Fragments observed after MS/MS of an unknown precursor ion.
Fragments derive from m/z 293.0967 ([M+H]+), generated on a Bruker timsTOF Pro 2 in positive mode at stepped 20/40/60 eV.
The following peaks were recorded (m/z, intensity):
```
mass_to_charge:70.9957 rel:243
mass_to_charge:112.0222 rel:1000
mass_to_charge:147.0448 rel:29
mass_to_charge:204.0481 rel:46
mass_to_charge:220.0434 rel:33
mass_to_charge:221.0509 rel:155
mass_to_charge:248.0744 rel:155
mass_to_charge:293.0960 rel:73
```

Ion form [M+H]+; neutral M computed as 293.0967 - 1.0073 = 292.0894.
Exam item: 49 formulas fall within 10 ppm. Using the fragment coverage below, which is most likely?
C14H16N2O3S +4.3 ppm, 100%
C9H17ClN6OS +7.2 ppm, 100%
C8H17N6O2PS +7.8 ppm, 100%
Parsimony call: C14H16N2O3S (+4.3 ppm, RDBE 8) beats C9H17ClN6OS, which covers the fragments equally but needs more heteroatom kinds.
Annotated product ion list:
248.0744 C13H14NO2S+, loss of formamide (or NH3 + CO) (CH3NO)
221.0509 C11H11NO2S+, loss of C3H6NO
220.0434 C11H10NO2S+, loss of C3H7NO
204.0481 C11H10NOS+, loss of C3H7NO2
112.0222 C5H6NS+, loss of C9H11NO3
Q: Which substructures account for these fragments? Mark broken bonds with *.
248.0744 *C(C)Oc1ccc(OCc2csc(C)n2)cc1
221.0509 *Oc1ccc(OCc2csc(C)n2)cc1
220.0434 *Oc1ccc(OCc2csc(C)n2)cc1
204.0481 *c1ccc(OCc2csc(C)n2)cc1
Result: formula C14H16N2O3S, SMILES Cc1nc(COc2ccc(OC(C)C(N)=O)cc2)cs1
